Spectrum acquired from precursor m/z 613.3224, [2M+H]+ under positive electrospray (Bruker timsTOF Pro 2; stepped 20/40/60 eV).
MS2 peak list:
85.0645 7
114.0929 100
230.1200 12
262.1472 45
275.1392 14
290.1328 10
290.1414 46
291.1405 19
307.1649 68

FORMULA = C16H22N2O4
SMILES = c1(CC(=O)N2CCCC2(COC)C(N)=O)cccc(OC)c1
